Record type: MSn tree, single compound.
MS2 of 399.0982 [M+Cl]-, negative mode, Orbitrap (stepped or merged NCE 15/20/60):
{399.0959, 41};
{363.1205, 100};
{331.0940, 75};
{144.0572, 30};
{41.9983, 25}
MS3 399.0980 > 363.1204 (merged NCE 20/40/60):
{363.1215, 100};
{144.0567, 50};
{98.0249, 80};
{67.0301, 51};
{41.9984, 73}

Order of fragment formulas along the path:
C18H16ClN6O3- -(ClH)-> C18H15N6O3-
{"formula": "C18H16N6O3", "smiles": "O=C(CCc1nc(-c2ccco2)no1)NCc1ccnc(-n2ccnc2)c1"}
